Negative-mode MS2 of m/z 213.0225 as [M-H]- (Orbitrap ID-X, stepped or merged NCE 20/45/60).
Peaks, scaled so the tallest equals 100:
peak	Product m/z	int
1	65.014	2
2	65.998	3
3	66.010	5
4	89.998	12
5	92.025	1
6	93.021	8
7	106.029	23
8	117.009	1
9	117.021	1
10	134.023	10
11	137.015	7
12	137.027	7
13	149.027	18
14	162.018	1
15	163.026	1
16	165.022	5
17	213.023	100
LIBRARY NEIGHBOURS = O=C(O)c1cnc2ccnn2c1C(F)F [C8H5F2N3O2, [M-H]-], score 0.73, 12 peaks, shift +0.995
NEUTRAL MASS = 214.0302
CANDIDATE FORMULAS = C12H7ClN2 (0.0 ppm), C7H12F2OS2 (+0.1 ppm), C7H4F2N4O2 (-2.1 ppm), C10H3FN4O (+3.2 ppm), C8H8FN2O2P (-4.5 ppm); 7 CHNOPSFCl formulas within 5 ppm
FORMULA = C7H4F2N4O2
SMILES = O=C(O)c1cnc2ncnn2c1C(F)F
